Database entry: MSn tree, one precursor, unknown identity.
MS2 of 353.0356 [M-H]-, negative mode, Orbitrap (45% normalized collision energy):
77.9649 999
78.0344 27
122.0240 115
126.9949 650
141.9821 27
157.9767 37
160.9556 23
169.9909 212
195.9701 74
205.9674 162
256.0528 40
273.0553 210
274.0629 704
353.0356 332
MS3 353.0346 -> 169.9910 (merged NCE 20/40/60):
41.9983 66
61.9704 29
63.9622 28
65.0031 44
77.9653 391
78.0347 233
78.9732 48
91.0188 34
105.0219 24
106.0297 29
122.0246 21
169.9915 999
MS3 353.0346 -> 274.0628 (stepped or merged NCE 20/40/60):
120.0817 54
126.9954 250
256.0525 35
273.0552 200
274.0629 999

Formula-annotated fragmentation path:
C15H14ClN2O4S- -(C9H10ClNO)-> C6H4NO3S-
C15H14ClN2O4S- -(HNO2S)-> C15H13ClNO2-
1. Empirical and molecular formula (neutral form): C15H15ClN2O4S
2. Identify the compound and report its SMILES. Cc1cccc(C)c1NC(=O)c1cc(S(N)(=O)=O)c(Cl)cc1O
3. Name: Xipamide
